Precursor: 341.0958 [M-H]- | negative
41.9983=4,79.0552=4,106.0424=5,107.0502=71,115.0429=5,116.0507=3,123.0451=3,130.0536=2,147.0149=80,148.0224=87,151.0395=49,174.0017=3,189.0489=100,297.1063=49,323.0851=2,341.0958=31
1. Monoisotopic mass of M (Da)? 342.1038
2. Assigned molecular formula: C18H18N2O3S
3. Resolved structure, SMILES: Cc1nc(-c2ccc(NC(=O)C3CC=CCC3C(=O)O)cc2)cs1
4. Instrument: Orbitrap ID-X, MSn scans merged into one pseudo-MS2
5. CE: stepped or merged NCE 20/30/40/60
